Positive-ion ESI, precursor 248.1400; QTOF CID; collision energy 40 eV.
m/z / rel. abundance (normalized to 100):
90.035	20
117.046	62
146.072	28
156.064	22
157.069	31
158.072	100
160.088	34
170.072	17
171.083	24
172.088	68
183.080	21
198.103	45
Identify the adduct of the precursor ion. [M+H]+. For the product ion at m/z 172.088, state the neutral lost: C3H8O2. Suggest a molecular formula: C13H17N3O2. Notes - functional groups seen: alcohol, methoxy, aniline nitrogen, nitrile, pyridine, pyrrolidine. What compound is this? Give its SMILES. C1(CO)CC(OC)CN1c1cc(C#N)cc(C)n1.
